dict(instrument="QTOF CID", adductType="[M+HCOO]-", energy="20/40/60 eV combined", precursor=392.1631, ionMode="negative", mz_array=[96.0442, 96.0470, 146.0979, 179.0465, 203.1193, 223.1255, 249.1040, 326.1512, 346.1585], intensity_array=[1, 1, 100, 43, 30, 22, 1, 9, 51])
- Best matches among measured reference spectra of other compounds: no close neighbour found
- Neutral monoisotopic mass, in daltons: 347.1645
- Possible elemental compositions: C11H22FN9OS (-0.9 ppm), C18H22FN3O3 (+1.1 ppm), C10H26FN5O5S (+3.0 ppm), C13H25N5O4S (+6.3 ppm), C10H23F2N5O6 (+9.4 ppm); 48 CHNOPSFCl formulas within 10 ppm
- Assigned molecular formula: C18H22FN3O3
- Enter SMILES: CC(C)(CNC(=O)CNC(=O)NCc1ccco1)c1ccccc1F
